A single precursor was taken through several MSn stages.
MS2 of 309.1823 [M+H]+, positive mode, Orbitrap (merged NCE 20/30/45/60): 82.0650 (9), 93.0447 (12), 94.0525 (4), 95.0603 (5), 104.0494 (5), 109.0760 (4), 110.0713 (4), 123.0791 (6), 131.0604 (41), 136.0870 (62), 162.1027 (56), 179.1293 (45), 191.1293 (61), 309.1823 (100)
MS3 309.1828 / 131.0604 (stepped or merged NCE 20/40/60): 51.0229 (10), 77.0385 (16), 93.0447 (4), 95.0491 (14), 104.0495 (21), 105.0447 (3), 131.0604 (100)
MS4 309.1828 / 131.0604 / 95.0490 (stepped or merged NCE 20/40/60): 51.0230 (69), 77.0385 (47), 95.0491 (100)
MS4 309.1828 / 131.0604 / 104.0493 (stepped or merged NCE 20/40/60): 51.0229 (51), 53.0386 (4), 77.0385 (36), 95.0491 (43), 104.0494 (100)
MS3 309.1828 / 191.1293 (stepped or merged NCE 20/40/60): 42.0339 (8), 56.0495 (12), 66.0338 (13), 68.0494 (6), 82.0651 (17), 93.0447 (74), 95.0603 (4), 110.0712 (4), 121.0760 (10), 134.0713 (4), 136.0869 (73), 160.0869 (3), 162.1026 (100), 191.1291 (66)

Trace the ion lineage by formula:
C17H21N6+, minus C9H14N4 gives C8H7N2+, minus CHN gives C7H6N+
C17H21N6+, minus C7H6N2 gives C10H15N4+
formula	C17H20N6
smiles	Cc1nccc(N2CCN(Cc3nc4ccccc4[nH]3)CC2)n1
